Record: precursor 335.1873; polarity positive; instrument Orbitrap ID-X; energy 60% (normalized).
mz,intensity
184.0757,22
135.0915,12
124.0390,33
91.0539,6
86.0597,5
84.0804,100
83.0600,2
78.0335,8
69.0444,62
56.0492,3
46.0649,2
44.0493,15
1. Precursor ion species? [M+H]+
2. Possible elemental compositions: C17H23FN4O2 (-1.4 ppm), C20H22N4O (+2.0 ppm), C10H20F2N10O (+3.2 ppm), C12H26N6O3S (+3.9 ppm), C14H24F2N4O3 (-4.9 ppm); 18 CHNOPSFCl formulas within 5 ppm
3. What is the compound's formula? C20H22N4O
4. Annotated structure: O=C(c1ccc(Cc2ccccc2)[nH]1)N1CCCCC1c1ncc[nH]1
